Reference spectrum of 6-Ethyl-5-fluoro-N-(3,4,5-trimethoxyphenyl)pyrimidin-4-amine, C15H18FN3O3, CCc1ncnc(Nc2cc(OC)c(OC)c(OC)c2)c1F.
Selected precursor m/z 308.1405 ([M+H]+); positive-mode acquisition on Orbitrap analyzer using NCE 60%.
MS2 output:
peak 126.0583 / 100 C6H7FN2+ | peak 167.0612 / 46 | peak 190.0770 / 41 | peak 204.0924 / 48 C11H11FN3+ | peak 218.1086 / 84 C12H13FN3+ | peak 234.1037 / 40 C12H13FN3O+ | peak 246.1029 / 52 C13H13FN3O+ | peak 249.0906 / 65 | peak 250.0978 / 52 | peak 262.0980 / 76 C13H13FN3O2+ | peak 274.0984 / 50 C14H13FN3O2+ | peak 278.0930 / 90 C13H13FN3O3+
